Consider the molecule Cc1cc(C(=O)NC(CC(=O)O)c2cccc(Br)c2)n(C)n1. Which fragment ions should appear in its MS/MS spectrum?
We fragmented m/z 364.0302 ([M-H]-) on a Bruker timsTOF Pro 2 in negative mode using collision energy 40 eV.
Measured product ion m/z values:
[95.063 0.14 "C5H7N2-", 138.068 1.00 "C6H8N3O-", 192.115 0.07, 224.956 0.12 "C9H6BrO2-"]
CCS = 183.3
